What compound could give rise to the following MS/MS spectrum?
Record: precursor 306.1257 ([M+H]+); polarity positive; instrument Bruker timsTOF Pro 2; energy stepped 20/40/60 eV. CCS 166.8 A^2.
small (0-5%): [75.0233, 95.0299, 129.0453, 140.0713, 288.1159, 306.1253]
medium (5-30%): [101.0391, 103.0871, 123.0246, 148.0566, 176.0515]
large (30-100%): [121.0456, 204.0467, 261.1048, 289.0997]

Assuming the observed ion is [M+H]+, M is 306.1257 - 1.0073 = 305.1184 Da.
Note: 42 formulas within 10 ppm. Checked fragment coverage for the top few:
C16H20NO3P +1.1 ppm, 53%
C7H18ClF2N7O2 +1.9 ppm, 87%
C15H16FN3O3 +2.8 ppm, 100%
C9H17FN7O2P +6.2 ppm, 53%
C8H13F2N9O2 +7.9 ppm, 53%
The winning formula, C15H16FN3O3, shows a +2.8 ppm deviation and RDBE 9.
Formulas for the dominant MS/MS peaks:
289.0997 C15H14FN2O3+, loss of ammonia (H3N)
261.1048 C14H14FN2O2+, loss of formamide (or NH3 + CO) (CH3NO)
204.0467 C11H7FNO2+, loss of C4H10N2O
176.0515 C10H7FNO+, loss of C5H10N2O2
148.0566 C9H7FN+, loss of C6H10N2O3
Possible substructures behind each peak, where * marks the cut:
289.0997 *C(=O)CN(CC)C(=O)Cc1coc(-c2ccc(F)cc2)n1
261.1048 *CN(CC)C(=O)Cc1coc(-c2ccc(F)cc2)n1
204.0467 *C(=O)Cc1coc(-c2ccc(F)cc2)n1
176.0515 *Cc1coc(-c2ccc(F)cc2)n1
The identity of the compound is c1oc(-c2ccc(F)cc2)nc1CC(=O)N(CC)CC(N)=O, formula C15H16FN3O3.
